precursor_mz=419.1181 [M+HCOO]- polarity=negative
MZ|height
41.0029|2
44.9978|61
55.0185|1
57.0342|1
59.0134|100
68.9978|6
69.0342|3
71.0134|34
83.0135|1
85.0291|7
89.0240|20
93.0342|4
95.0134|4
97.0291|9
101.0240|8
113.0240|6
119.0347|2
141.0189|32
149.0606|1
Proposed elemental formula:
C16H22O10
Do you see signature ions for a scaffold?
113.0240 = hexuronic-acid or hexose ring fragment; 59.0134 = acetate or sugar cross-ring ion
What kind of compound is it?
Carbohydrates and carbohydrate conjugates
Canonical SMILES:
C=CC1C(OC2OC(CO)C(O)C(O)C2O)OC=C2C(=O)OCCC21O
Identified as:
Swertiamarin
Instrument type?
Orbitrap ID-X
Which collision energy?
60% (normalized)
